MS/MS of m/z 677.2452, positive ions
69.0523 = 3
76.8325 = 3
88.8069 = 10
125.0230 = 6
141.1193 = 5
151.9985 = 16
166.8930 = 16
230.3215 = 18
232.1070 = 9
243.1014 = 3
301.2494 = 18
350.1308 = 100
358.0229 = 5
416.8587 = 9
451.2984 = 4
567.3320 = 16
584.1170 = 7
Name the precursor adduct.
[2M+Na]+
If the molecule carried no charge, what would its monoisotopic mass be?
327.1271
State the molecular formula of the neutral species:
C19H18FNO3
Formula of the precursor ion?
C38H36F2N2NaO6+
What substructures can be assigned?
amide; benzene ring; aryl fluoride
SMILES:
CN(C(=O)c1cccc2c1OCO2)C(c1ccc(F)cc1)C1CC1
Name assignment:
N-[cyclopropyl(4-fluorophenyl)methyl]-N-methyl-1,3-dioxaindane-4-carboxamide
Which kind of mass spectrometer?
Bruker timsTOF Pro 2
Energy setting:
40 eV
CCS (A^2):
293.2
